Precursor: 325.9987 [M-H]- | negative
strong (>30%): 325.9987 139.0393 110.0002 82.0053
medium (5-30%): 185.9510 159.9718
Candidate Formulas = C11H13ClF2NO2PS (-0.4 ppm), C12H13Cl2F2NOS (-1.0 ppm), C14H11Cl2NO4 (-1.6 ppm), C10H3F2N5O6 (+2.6 ppm), C15H6ClF4NO (-4.4 ppm); 44 CHNOPSFCl formulas within 5 ppm
Formula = C14H11Cl2NO4
Fragments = 185.9510 C7H2Cl2NO-
Smiles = CCOc1coc(C(=O)Nc2ccc(Cl)c(Cl)c2)cc1=O
Name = N-(3,4-dichlorophenyl)-5-ethoxy-4-oxo-4H-pyran-2-carboxamide
Instrument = Orbitrap ID-X
Collision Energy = stepped or merged NCE 20/30/45/60
